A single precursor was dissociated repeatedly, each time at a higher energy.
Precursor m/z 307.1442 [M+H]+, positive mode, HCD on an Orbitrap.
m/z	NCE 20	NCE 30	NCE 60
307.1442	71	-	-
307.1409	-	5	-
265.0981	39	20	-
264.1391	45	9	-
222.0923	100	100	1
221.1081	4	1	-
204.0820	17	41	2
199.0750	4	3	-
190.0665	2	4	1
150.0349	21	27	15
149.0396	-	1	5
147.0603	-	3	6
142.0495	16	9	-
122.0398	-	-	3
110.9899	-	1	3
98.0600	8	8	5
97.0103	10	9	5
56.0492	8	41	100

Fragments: 265.0981 C13H14FN2O3+, 264.1391 C15H19FNO2+, 222.0923 C12H13FNO2+, 204.0820 C12H11FNO+, 150.0349 C8H5FNO+, 142.0495 C6H8NO3+
Formula: C16H19FN2O3
Smiles: CC1=C(C(=O)OC(C)C)C(c2ccccc2F)NC(=O)N1C
